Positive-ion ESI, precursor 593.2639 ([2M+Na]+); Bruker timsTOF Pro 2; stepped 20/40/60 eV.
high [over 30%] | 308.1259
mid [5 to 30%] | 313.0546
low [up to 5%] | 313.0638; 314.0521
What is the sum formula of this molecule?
C17H19NO3
Peak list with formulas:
308.1259 C17H19NNaO3+
